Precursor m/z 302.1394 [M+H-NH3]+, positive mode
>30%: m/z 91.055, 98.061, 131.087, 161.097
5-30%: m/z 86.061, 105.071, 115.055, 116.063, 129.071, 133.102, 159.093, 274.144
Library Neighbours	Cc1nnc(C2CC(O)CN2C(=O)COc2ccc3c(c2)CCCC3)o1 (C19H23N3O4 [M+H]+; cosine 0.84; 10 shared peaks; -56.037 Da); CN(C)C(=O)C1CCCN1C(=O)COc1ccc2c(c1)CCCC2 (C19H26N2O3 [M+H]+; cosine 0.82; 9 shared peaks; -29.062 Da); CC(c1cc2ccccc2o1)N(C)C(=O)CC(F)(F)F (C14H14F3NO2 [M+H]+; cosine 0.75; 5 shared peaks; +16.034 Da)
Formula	C17H22N2O4
Groups	amide; alcohol; benzene ring
Name	(1s,3s)-3-hydroxy-1-[2-(5,6,7,8-tetrahydronaphthalen-2-yloxy)acetamido]cyclobutane-1-carboxamide
Smiles	NC(=O)C1(NC(=O)COc2ccc3c(c2)CCCC3)CC(O)C1
Instrument	Bruker timsTOF Pro 2
Collision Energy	stepped 20/40/60 eV
Ccs	176.2
